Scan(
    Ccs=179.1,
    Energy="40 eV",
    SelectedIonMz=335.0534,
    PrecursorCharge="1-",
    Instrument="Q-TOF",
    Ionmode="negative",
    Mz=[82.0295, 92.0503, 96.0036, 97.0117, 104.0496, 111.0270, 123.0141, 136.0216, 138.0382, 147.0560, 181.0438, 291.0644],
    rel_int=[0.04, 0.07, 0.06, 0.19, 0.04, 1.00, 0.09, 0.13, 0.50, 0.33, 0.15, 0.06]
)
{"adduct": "[M-H]-", "formula": "C15H16N2O3S2", "smiles": "O=C(O)C1CCC(=O)N(CCc2cccs2)C1c1cscn1"}
